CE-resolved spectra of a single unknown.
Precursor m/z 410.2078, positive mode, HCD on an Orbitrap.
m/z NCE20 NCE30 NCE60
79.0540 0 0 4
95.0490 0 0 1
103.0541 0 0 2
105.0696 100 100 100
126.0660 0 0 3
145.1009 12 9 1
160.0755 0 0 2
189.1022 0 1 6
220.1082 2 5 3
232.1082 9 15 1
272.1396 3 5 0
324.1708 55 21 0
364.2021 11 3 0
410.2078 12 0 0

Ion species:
[M+H]+
Which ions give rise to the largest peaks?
364.2021 C22H26N3O2+; 324.1708 C19H22N3O2+; 232.1082 C12H14N3O2+; 145.1009 C11H13+; 105.0696 C8H9+
Formula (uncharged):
C23H27N3O4
Compound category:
Benzenoids > Benzene and substituted derivatives > Phenoxyacetic acid derivatives
Structure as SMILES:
Cc1ccc(Cn2nc(CCCc3ccc(OC(C)(C)C(=O)O)cc3)[nH]c2=O)cc1
